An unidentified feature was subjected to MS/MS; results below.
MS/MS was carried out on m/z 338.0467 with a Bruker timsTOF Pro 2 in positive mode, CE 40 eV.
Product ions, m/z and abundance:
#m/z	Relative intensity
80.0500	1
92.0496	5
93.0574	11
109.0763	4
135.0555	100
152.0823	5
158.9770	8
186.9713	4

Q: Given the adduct [M+H]+, what is the neutral mass? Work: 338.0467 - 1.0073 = 337.0394 Da.
Taking C15H13Cl2N3O2 from the 102 candidates at 10 ppm (+2.8 ppm error, RDBE 10).
Product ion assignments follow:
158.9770 C7H5Cl2+, loss of C8H9N3O2
152.0823 C7H10N3O+, loss of C8H4Cl2O
135.0555 C7H7N2O+, loss of C8H7Cl2NO
93.0574 C6H7N+, loss of C9H7Cl2N2O2
92.0496 C6H6N+, loss of C9H8Cl2N2O2
Fragment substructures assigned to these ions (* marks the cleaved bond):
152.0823 *NC(=O)NCc1cccnc1
135.0555 *C(=O)NCc1cccnc1
93.0574 *Cc1cccnc1
92.0496 *Cc1cccnc1
Answer: C15H13Cl2N3O2, O=C(NCc1cccnc1)NC1COc2c1ccc(Cl)c2Cl
